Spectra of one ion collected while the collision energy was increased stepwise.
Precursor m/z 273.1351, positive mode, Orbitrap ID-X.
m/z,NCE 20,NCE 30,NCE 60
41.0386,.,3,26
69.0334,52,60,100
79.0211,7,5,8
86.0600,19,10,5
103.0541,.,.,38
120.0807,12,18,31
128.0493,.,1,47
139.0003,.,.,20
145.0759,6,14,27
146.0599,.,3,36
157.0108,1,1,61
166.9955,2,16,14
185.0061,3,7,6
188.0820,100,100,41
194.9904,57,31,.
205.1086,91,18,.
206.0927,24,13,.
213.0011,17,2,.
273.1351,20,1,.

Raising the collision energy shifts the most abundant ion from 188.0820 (C10H10N3O+) to 69.0334 (C4H5O+).
How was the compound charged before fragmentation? [M+H]+. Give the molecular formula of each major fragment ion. 205.1086 C10H13N4O+, 188.0820 C10H10N3O+, 146.0599 C9H8NO+, 128.0493 C9H6N+, 120.0807 C8H10N+, 103.0541 C8H7+, 86.0600 C4H8NO+, 69.0334 C4H5O+. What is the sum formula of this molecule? C14H16N4O2. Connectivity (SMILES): O=C(NC(Cc1ccccc1)c1n[nH]c(=O)[nH]1)C1CC1.
